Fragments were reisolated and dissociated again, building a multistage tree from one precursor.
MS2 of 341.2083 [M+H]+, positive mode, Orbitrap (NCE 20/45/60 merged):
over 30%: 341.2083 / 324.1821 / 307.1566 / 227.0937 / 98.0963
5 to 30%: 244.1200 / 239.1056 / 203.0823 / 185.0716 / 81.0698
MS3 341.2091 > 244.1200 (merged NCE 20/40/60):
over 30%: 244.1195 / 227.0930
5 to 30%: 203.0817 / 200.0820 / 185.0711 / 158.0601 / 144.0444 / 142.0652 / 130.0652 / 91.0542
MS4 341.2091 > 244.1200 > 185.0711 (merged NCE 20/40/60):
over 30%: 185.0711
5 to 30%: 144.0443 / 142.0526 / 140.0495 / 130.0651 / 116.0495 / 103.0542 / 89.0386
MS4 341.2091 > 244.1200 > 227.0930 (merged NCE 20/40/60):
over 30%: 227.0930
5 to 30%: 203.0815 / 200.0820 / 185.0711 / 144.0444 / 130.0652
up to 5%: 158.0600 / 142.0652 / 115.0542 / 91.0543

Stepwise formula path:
C18H25N6O+ -(C6H11N)-> C12H14N5O+ -(CH5N3)-> C11H9N2O+
C18H25N6O+ -(C6H11N)-> C12H14N5O+ -(H3N)-> C12H11N4O+
{"formula": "C18H24N6O", "smiles": "Cc1cccc(Nc2nc(NC3CCCCC3N)ncc2C(N)=O)c1"}
